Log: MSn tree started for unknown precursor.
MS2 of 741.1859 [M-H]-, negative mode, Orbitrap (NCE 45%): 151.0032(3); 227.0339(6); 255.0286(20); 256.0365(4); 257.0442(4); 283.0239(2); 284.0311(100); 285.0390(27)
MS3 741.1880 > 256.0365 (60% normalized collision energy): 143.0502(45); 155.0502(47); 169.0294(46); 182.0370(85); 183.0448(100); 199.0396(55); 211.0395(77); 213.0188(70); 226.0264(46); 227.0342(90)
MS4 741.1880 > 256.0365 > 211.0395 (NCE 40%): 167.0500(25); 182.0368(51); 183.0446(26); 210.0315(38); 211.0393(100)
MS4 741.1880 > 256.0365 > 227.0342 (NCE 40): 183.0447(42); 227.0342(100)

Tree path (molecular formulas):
C32H37O20- -(C18H29O15)-> C14H8O5- -(CHO2)-> C13H7O3-
C32H37O20- -(C18H29O15)-> C14H8O5- -(CHO)-> C13H7O4-
Candidate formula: C32H38O20
Assigned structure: O=c1c(OC2OC(CO)C(O)C(OC3OC(CO)C(O)C(O)C3OC3OCC(O)C(O)C3O)C2O)c(-c2ccc(O)cc2)oc2cc(O)cc(O)c12
